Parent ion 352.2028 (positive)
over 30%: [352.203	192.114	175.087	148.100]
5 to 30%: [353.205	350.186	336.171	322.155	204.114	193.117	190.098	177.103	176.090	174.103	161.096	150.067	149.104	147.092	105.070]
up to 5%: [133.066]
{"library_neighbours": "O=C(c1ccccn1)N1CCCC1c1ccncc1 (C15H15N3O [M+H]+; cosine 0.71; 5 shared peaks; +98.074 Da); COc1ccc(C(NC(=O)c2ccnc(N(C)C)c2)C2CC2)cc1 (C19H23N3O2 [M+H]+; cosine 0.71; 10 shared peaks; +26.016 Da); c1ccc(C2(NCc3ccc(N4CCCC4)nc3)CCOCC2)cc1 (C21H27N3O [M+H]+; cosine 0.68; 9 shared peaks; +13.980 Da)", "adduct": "[M+H]+", "candidate_formulas": "C21H25N3O2 (+2.4 ppm), C10H25N9O5 (-6.7 ppm), C14H30FN5S2 (+8.1 ppm); 31 CHNOPSFCl formulas within 10 ppm", "formula": "C21H25N3O2", "fragments": "192.114 C10H14N3O+, 175.087 C10H11N2O+, 148.100 C9H12N2+", "smiles": "c1ccc(C2(CNC(=O)c3ccc(N4CCCC4)nc3)CC2)c(OC)c1", "instrument": "Bruker timsTOF Pro 2", "collision_energy": "40 eV", "ccs": "194.5"}
